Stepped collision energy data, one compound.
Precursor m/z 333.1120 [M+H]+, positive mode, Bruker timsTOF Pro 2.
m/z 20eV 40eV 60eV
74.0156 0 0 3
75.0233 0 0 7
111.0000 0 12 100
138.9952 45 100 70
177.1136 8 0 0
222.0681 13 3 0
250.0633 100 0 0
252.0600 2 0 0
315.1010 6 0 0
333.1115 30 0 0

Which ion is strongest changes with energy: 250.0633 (C13H13ClNO2+) at the low end, 111.0000 (C6H4Cl+) at the high end.
Fragments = 250.0633 C13H13ClNO2+, 222.0681 C12H13ClNO+, 138.9952 C7H4ClO+, 111.0000 C6H4Cl+
Formula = C16H17ClN4O2
Name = 1-(4-chlorobenzoyl)-N-(1H-pyrazol-4-yl)piperidine-3-carboxamide
Smiles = O=C(Nc1cn[nH]c1)C1CCCN(C(=O)c2ccc(Cl)cc2)C1
